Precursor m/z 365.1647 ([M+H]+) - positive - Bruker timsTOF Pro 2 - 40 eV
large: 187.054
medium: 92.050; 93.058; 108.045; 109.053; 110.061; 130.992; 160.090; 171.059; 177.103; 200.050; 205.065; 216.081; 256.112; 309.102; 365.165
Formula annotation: C17H24N4O3S
Does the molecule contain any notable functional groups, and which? sulfonamide; pyridine; pyrrolidine; imidazole
Annotation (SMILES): CC(C)Cn1cnc(S(=O)(=O)N2CCC(OCc3ccncc3)C2)c1
